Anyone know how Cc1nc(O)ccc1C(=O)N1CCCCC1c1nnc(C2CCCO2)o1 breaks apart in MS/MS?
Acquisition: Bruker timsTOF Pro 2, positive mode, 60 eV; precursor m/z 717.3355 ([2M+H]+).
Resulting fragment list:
MZ=136.040 i=100
MZ=84.081 i=55
MZ=224.139 i=7
MZ=219.113 i=4
MZ=108.045 i=2
